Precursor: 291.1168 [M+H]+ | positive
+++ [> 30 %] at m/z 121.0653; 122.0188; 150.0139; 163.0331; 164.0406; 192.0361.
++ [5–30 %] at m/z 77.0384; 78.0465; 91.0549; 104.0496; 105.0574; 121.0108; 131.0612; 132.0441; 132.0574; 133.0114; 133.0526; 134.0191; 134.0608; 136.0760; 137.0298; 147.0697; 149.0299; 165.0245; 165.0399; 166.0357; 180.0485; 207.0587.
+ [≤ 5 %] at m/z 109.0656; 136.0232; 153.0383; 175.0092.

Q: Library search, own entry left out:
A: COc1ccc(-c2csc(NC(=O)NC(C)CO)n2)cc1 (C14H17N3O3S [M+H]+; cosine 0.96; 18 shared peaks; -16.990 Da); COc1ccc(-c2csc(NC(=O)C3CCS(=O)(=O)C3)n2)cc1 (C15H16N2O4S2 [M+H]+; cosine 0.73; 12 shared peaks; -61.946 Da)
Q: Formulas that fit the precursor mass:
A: C15H18N2O2S (+2.2 ppm), C10H13F3N6O (-2.7 ppm), C20H15FO (-4.0 ppm), C11H18N2O7 (-6.5 ppm); 37 CHNOPSFCl formulas within 10 ppm
Q: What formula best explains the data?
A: C15H18N2O2S
Q: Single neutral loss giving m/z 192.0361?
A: C6H11O
Q: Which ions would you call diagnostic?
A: 77.0384 = phenyl
Q: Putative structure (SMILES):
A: COc1ccc(-c2csc(NC(=O)C(C)(C)C)n2)cc1
Q: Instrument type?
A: Bruker timsTOF Pro 2
Q: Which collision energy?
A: 60 eV
Q: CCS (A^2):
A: 172.8
